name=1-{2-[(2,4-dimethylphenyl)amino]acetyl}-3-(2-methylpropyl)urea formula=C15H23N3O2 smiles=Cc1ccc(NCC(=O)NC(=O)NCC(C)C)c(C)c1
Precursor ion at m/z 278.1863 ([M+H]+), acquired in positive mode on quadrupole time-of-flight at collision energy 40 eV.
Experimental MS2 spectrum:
strong (>30%): 134.097 [C9H12N+]
medium (5-30%): 105.070 [C8H9+] 121.089 [C8H11N+]
weak (<5%): 91.054 [C7H7+] 101.035 [C3H5N2O2+] 106.065 [C7H8N+] 107.085 [C8H11+]
